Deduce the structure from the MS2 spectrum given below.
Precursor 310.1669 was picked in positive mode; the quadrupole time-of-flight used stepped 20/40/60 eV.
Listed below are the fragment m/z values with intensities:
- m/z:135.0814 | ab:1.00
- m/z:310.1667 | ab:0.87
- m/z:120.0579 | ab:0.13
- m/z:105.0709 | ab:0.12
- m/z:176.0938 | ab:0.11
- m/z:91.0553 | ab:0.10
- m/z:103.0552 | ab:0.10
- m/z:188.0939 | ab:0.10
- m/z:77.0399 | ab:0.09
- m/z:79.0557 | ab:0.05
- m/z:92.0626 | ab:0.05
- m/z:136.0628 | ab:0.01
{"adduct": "[M+H]+", "diagnostic_ions": "91.0553 = benzyl/tropylium; 77.0399 = phenyl", "formula": "C17H19N5O", "rdbe": "11", "smiles": "COc1cc(CNc2ncnc3c2ncn3C2CC2)ccc1C"}
